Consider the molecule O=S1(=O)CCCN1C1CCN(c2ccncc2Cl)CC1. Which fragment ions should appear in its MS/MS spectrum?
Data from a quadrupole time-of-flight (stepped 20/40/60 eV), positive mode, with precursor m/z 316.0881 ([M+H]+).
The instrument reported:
ions = [(113.0033, 3), (114.0111, 4), (127.0192, 6), (129.0220, 2), (141.0224, 16), (154.0310, 6), (155.0375, 4), (161.1082, 5), (167.0381, 3), (195.0694, 6), (224.0960, 54), (316.0902, 100)]
Collision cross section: 166.7
